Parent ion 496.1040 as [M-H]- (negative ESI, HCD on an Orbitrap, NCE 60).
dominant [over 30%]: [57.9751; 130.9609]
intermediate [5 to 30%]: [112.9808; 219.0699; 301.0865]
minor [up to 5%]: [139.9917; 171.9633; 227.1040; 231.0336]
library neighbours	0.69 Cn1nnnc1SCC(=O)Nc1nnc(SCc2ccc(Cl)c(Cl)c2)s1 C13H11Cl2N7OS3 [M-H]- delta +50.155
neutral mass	497.1126
formula	C22H23N7OS3
fragments	219.0699 C10H11N4S-; 171.9633 C4H2N3OS2-; 139.9917 C4H2N3OS-; 130.9609 C2HN3S2-; 112.9808 C3HN2OS-; 57.9751 CNS-
smiles	CCn1c(SCC(=O)Nc2nnc(SCc3cccc(C)c3)s2)nnc1-c1ccc(N)cc1
